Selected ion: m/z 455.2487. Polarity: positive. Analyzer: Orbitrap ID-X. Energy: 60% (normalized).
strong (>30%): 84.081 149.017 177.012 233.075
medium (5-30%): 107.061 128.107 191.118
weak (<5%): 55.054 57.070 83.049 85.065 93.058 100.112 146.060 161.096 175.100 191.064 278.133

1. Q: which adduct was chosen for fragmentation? [M+H]+
2. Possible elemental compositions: C22H33ClF2N6 (-2.0 ppm), C25H34N4O2S (+2.6 ppm), C20H40FN2O4PS (-3.6 ppm), C14H34ClF3N8O3 (+4.3 ppm), C14H34N10O5S (-4.4 ppm); 57 CHNOPSFCl formulas within 5 ppm
3. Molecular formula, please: C25H34N4O2S
4. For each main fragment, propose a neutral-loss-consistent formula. 233.075 C12H13N2OS+, 191.118 C11H15N2O+, 177.012 C8H5N2OS+, 149.017 C7H5N2S+, 128.107 C7H14NO+, 107.061 C6H7N2+, 84.081 C5H10N+, 57.070 C4H9+
5. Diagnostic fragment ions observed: 57.070 = butyl cation
6. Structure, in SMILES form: C(=O)(NC(=S)Nc1ccc(NC(=O)CCCCN(C)C)cc1)c1ccc(C(C)(C)C)cc1
7. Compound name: Tenovin-6
